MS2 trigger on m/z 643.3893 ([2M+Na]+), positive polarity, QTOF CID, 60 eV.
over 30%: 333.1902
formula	C15H26N4O3
precursor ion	C30H52N8NaO6+
fragments	333.1902 C15H26N4NaO3+
